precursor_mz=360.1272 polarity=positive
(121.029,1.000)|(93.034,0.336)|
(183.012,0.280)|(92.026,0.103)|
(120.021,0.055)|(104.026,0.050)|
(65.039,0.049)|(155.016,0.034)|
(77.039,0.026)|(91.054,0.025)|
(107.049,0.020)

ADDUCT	[M+H]+
FORMULA	C19H21NO4S
SMILES	c1cc(NC(=O)c2ccc(S(C)(=O)=O)cc2)cc(OC2CCCC2)c1
INSTRUMENT	Bruker timsTOF Pro 2
COLLISION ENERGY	60 eV
CCS	199.2
